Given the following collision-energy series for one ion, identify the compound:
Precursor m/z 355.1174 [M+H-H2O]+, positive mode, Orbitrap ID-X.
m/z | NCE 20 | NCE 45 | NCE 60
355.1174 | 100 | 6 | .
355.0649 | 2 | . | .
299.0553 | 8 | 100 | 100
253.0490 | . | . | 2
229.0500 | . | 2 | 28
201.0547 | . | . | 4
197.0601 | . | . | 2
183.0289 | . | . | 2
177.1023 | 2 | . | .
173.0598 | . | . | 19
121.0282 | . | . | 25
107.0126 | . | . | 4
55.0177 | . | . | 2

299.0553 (C16H11O6+) becomes the base peak at high energy, while 355.1174 (C20H19O6+) holds that role at low energy.
What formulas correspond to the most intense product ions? 299.0553 C16H11O6+, 229.0500 C13H9O4+
Best-fit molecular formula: C20H20O7
Which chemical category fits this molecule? Phenylpropanoids and polyketides > Flavonoids > Flavones
Structure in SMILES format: CC(C)(O)CCc1c(O)cc(O)c2c(=O)c(O)c(-c3ccc(O)cc3)oc12
What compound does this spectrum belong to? Noricaritin
